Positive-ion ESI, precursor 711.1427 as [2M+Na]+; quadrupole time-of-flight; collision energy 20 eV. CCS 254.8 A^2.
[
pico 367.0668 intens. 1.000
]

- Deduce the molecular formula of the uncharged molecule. C16H16N4OS2
